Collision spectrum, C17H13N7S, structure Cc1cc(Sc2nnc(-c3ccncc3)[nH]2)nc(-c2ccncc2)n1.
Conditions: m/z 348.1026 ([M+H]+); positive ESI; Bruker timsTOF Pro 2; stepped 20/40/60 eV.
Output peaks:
79.0414 60
105.0452 495
123.0144 98
150.0249 33
158.0752 58
159.0796 53
170.0719 32
171.0773 43
203.0513 81
216.0598 63
261.1142 54
287.1170 30
288.1244 33
289.1206 65
293.0860 32
348.1031 999
Ion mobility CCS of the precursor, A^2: 191.1
